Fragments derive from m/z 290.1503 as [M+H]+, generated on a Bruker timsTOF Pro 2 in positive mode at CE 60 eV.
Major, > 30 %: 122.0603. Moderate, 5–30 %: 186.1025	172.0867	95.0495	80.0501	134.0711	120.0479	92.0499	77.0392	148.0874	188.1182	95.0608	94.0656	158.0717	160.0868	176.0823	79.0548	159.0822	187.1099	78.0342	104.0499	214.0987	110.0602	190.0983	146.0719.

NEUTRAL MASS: 289.1426
FORMULA: C15H19N3O3
NAME: methyl 3-(2,5-dimethylfuran-3-yl)-5H,6H,7H,8H,9H-[1,2,4]triazolo[4,3-a]azepine-7-carboxylate
SMILES: COC(=O)C1CCc2nnc(-c3cc(C)oc3C)n2CC1
